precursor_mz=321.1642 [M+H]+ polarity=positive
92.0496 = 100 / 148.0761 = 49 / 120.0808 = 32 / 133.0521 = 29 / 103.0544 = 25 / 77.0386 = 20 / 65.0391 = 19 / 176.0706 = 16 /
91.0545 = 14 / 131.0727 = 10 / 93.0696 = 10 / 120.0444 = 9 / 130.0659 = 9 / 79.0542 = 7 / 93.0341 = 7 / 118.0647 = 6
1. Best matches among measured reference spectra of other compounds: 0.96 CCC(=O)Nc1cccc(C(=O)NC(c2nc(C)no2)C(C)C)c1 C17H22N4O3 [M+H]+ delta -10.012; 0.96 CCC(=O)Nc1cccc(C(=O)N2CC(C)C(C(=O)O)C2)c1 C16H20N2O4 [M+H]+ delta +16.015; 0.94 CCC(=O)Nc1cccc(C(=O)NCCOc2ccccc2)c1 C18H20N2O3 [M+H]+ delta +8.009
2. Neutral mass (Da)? 320.1558
3. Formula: C17H24N2O2S
4. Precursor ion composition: C17H25N2O2S+
5. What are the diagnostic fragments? 77.0386 = phenyl
6. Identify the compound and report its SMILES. CCSC1CCCC1NC(=O)c1cccc(NC(=O)CC)c1
7. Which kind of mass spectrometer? Bruker timsTOF Pro 2
8. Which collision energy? 60 eV
9. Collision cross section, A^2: 180.4
